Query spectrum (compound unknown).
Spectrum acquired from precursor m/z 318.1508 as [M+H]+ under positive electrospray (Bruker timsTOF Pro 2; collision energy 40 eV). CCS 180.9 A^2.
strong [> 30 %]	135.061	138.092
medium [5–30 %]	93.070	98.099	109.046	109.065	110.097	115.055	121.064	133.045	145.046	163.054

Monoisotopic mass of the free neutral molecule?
317.1427
Precursor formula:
C18H21FNO3+
Assign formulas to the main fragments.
138.092 C8H12NO+; 135.061 C9H8F+; 110.097 C7H12N+
Q: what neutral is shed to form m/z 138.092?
C10H9FO2
Telltale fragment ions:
109.046 = fluorobenzyl
Provide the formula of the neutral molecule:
C18H20FNO3
Predicted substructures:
carboxylic acid, amide, benzene ring, piperidine, aryl fluoride
Please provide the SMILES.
O=C(O)C1CC12CCN(C(=O)CC=Cc1ccc(F)cc1)CC2
